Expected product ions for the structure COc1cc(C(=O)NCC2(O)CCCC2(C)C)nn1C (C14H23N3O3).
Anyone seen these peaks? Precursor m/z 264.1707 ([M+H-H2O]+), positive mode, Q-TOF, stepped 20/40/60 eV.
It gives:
96.0322:2% C4H4N2O+; 109.1016:3% C8H13+; 124.0273:10% C5H4N2O2+; 139.0511:100% C6H7N2O2+; 156.0774:6% C6H10N3O2+; 168.0774:20% C7H10N3O2+; 264.1714:5% C14H22N3O2+
Ion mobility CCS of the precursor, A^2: 164.5
